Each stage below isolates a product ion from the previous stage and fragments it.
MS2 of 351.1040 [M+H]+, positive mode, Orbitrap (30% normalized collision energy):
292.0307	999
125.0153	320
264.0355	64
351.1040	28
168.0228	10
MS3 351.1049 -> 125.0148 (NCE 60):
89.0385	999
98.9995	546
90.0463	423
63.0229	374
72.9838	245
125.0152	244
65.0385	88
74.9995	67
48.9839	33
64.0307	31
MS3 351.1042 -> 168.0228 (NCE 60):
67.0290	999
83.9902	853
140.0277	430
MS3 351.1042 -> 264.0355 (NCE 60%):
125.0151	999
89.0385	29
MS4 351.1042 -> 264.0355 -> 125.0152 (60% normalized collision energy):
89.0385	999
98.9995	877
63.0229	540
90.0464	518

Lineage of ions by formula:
C16H20ClN4OS+ -(C9H14N4OS)-> C7H6Cl+
C16H20ClN4OS+ -(C10H14ClN)-> C6H6N3OS+
C16H20ClN4OS+ -(C4H9NO)-> C12H11ClN3S+ -(C5H5N3S)-> C7H6Cl+
Chemical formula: C16H19ClN4OS. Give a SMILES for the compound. CCCNC(=O)CSc1cc(NCc2ccc(Cl)cc2)ncn1.
